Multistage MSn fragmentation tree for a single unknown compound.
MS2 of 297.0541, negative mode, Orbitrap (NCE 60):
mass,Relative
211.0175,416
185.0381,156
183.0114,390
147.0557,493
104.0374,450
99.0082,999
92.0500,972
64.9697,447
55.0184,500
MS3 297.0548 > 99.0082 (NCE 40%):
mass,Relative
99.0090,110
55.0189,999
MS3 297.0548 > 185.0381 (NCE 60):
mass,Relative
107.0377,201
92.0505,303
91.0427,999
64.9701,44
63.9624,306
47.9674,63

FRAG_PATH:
C12H13N2O5S- -(C8H10N2O2S)-> C4H3O3-
C12H13N2O5S- -(C5H4O3)-> C7H9N2O2S-
ADDUCT: [M-H]-
FORMULA: C12H14N2O5S
SMILES: CNS(=O)(=O)c1ccc(N2CC(C(=O)O)CC2=O)cc1
